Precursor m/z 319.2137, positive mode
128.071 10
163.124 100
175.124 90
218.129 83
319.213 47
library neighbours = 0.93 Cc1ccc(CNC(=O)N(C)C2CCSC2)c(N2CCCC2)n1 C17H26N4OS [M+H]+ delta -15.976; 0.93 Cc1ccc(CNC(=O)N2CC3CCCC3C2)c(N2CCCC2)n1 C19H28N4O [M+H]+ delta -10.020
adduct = [M+H]+
candidate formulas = C10H26N10S (+0.5 ppm), C17H26N4O2 (+2.7 ppm), C12H27ClN8 (+5.4 ppm), C14H27F5N2 (-9.5 ppm); 14 CHNOPSFCl formulas within 10 ppm
formula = C17H26N4O2
rdbe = 7
groups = urea, pyridine, morpholine, pyrrolidine
smiles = Cc1ccc(CNC(=O)N2CCOCC2C)c(N2CCCC2)n1
instrument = Bruker timsTOF Pro 2
collision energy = 20 eV
ccs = 180.1
